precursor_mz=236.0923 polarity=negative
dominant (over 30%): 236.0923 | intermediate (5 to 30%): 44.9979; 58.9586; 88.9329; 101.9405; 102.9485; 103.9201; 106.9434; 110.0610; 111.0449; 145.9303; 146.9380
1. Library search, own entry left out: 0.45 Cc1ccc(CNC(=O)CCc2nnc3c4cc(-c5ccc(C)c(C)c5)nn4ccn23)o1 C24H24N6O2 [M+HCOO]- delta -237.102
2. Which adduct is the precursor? [M-H]-
3. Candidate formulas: C10H17F2NOS (-1.3 ppm), C7H16ClN5O2 (+1.4 ppm), C12H15NO4 (-2.2 ppm); 5 CHNOPSFCl formulas within 5 ppm
4. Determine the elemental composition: C12H15NO4
5. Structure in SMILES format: Cc1ccoc1C(=O)NC1CCC(C(=O)O)C1
6. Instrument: Orbitrap ID-X, MSn scans merged into one pseudo-MS2
7. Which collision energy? NCE 20/30/40/60 merged
